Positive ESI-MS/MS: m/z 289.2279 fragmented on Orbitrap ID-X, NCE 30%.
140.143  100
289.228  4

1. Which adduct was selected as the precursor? [M+H]+
2. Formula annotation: C18H28N2O
3. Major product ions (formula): 140.143 C9H18N+
4. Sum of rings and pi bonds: 6
5. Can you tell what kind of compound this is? Amino acids, peptides, and analogues
6. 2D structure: c1(NC(=O)C2CCCCN2CCCC)c(C)cccc1C
7. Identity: Levobupivacaine
